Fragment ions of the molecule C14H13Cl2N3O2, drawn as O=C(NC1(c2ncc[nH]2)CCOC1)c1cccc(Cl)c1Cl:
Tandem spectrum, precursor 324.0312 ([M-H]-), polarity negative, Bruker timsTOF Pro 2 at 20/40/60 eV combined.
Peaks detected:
INTENSE: 135.0568 / 187.9675 / 107.0616
MODERATE: 324.0312
FAINT: 106.0535 / 133.0408
CCS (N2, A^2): 169.7
